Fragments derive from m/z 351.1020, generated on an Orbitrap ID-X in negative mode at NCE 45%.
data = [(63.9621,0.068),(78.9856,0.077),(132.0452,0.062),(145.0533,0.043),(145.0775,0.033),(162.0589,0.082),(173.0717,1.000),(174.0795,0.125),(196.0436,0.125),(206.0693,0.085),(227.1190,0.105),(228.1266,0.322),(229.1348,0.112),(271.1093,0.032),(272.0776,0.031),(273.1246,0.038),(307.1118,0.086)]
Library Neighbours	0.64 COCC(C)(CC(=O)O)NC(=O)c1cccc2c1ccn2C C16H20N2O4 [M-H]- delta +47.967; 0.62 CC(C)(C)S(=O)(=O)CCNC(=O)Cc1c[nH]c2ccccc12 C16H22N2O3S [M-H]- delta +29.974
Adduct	[M-H]-
Formula	C16H20N2O5S
Precursor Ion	C16H19N2O5S-
Smiles	CS(=O)(=O)N1CCc2cc(C(=O)N3CCCC(C(=O)O)C3)ccc21
